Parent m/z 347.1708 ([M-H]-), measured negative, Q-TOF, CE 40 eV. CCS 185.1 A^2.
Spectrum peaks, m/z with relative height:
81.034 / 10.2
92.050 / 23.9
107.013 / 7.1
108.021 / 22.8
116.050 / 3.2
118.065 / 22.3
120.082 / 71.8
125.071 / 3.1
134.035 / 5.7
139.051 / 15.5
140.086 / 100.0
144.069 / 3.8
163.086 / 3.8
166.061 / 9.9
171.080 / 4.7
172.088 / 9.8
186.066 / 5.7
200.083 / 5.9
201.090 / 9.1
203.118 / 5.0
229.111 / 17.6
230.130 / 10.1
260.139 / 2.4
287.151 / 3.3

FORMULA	C15H23F3N4O2
SMILES	COCCn1cc(NC(=O)N(C)C2CCCCC2C(F)(F)F)cn1
